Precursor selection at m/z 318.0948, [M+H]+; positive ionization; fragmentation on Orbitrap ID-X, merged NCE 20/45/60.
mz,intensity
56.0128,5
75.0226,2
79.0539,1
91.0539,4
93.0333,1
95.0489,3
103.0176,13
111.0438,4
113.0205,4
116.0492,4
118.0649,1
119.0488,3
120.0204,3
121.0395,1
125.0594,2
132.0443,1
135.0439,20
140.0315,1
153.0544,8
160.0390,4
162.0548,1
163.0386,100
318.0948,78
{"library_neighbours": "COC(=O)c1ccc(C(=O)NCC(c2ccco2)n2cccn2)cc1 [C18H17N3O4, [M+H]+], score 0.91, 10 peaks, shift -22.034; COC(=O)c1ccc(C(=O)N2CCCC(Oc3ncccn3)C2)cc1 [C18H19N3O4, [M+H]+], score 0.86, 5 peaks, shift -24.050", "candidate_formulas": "C14H14F3NO4 (+0.1 ppm), C10H24NO4PS2 (-2.9 ppm), C11H15F4NO5 (-3.5 ppm); 31 CHNOPSFCl formulas within 5 ppm", "formula": "C14H14F3NO4", "rdbe": "7", "smiles": "COC(=O)c1ccc(C(=O)N2CC(OCC(F)(F)F)C2)cc1"}
